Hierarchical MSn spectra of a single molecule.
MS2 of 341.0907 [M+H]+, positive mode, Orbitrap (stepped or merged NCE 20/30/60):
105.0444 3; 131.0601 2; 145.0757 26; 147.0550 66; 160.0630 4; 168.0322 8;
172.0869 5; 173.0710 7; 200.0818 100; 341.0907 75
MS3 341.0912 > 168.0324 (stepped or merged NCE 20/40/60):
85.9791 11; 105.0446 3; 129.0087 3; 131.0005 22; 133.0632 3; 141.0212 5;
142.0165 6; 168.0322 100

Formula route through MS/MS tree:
C16H14ClN6O+ -(C9H7N3O)-> C7H7ClN3+
FORMULA	C16H13ClN6O
SMILES	O=c1ccc(-c2ccncc2)nn1C1CN(c2ncc(Cl)cn2)C1
